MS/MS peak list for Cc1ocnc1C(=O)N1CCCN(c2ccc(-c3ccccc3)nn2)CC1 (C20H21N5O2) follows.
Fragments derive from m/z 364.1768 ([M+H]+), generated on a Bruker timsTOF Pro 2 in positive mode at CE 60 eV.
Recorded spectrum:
> 110.024 | 1000 = C5H4NO2+
> 184.087 | 331 = C11H10N3+
> 155.061 | 140 = C10H7N2+
> 212.119 | 137 = C13H14N3+
> 109.040 | 84 = C5H5N2O+
> 198.103 | 73 = C12H12N3+
> 77.039 | 66 = C6H5+
> 157.077 | 65 = C10H9N2+
> 68.014 | 55 = C3H2NO+
> 210.103 | 42 = C13H12N3+
> 130.066 | 36
> 156.070 | 33 = C10H8N2+
> 196.088 | 32 = C12H10N3+
> 183.083 | 31
> 167.068 | 31 = C7H9N3O2+
> 172.088 | 30 = C10H10N3+
